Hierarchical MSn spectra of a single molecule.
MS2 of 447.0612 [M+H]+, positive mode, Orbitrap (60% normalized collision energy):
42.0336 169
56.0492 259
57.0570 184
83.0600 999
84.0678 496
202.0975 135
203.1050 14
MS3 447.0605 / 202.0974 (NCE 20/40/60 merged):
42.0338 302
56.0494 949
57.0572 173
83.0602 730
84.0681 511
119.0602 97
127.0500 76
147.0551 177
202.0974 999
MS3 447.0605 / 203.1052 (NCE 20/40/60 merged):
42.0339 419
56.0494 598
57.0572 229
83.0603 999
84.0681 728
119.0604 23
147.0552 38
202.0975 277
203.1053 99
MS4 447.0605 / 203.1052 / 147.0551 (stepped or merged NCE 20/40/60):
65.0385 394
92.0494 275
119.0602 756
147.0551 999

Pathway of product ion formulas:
C19H19N4O3S3+, minus C8H7NO2S3 gives C11H12N3O+
C19H19N4O3S3+, minus C8H6NO2S3 gives C11H13N3O+
Formula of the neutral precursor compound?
C19H18N4O3S3
Can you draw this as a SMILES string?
CSc1nc2ccc(S(=O)(=O)Nc3c(C)n(C)n(-c4ccccc4)c3=O)cc2s1
